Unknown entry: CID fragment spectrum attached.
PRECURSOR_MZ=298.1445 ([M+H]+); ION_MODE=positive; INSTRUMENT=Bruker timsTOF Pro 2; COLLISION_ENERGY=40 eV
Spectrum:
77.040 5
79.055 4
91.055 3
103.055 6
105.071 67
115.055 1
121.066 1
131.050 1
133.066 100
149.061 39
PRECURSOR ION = C18H20NO3+
FRAGMENTS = 149.061 C9H9O2+, 133.066 C9H9O+, 105.071 C8H9+, 103.055 C8H7+, 77.040 C6H5+
DIAGNOSTIC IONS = 91.055 = benzyl/tropylium; 77.040 = phenyl
FORMULA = C18H19NO3
SMILES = c1ccc2c(c1)OCCC2NCc1cccc2c1OCCO2
NAME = N-[(2,3-dihydro-1,4-benzodioxin-5-yl)methyl]-3,4-dihydro-2H-1-benzopyran-4-amine
